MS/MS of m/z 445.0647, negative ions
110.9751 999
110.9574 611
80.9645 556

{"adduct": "[M+Cl]-", "formula": "C20H23ClO5S", "precursor_ion": "C20H23Cl2O5S-", "smiles": "COc1cc(C(CC(=O)c2ccc(Cl)cc2)SCCO)cc(OC)c1OC", "instrument": "Orbitrap ID-X", "collision_energy": "merged NCE 15/20/60"}
